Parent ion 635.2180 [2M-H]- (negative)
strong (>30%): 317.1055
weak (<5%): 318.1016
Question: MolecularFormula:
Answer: C15H15FN4O3
Question: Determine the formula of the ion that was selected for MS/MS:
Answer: C30H29F2N8O6-
Question: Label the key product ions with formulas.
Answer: 317.1055 C15H14FN4O3-
Question: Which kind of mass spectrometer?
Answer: Bruker timsTOF Pro 2
Question: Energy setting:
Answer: 20 eV
Question: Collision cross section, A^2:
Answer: 241.1
